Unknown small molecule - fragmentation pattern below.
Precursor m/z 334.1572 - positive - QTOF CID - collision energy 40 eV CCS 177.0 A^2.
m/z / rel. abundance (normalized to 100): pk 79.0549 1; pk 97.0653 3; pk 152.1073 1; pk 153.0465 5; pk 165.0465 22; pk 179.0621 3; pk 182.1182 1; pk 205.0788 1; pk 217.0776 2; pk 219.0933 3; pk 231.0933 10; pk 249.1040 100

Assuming [M+H]+, what neutral mass results? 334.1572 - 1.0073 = 333.1499 Da.
How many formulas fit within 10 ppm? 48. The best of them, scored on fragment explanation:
C19H24ClNO2 +1.1 ppm, 100%
C17H20FN3O3 +3.2 ppm, 100%
C13H19N9S +4.5 ppm, 100%
Both C17H20FN3O3 and C13H19N9S account for the product ions equally. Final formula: C17H20FN3O3 (+3.2 ppm, RDBE 9).
Working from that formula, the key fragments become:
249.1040 C13H14FN2O2+, loss of C4H7NO
231.0933 C13H12FN2O+, loss of C4H9NO2
165.0465 C8H6FN2O+, loss of C9H15NO2
153.0465 C7H6FN2O+, loss of C10H15NO2
Assign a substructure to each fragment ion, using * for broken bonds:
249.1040 *C(O)C1CCN(c2nc3cc(F)ccc3o2)CC1
231.0933 *C(*)C1CCN(c2nc3cc(F)ccc3o2)CC1
153.0465 *N(*)c1nc2cc(F)ccc2o1
The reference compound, O=C(NC1CC1)C(O)C1CCN(c2nc3cc(F)ccc3o2)CC1, has the formula C17H20FN3O3.
